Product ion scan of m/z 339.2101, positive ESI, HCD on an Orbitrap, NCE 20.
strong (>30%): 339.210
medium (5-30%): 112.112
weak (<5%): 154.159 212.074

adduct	[M+H]+
formula	C18H30N2O2S
fragments	154.159 C10H20N+, 112.112 C7H14N+
class	Benzene and substituted derivatives / Benzenesulfonamides
smiles	Cc1cccc(S(=O)(=O)N(C)C(C)CCN2CCC(C)CC2)c1
